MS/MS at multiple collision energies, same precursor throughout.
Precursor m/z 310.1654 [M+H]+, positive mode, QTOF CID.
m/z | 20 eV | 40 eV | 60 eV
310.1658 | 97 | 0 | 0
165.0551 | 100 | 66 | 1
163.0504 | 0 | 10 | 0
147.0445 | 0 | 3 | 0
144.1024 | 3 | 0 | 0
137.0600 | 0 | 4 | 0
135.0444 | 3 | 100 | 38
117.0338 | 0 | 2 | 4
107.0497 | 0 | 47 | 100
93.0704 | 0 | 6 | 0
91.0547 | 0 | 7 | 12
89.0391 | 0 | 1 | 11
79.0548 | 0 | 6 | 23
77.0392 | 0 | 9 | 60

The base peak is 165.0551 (C9H9O3+) when the collision energy is low and 107.0497 (C7H7O+) when it is high.
{"formula": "C16H23NO5", "smiles": "O(C)c1ccc(C(=O)O)cc1CN1CC(C)OC(COC)C1"}
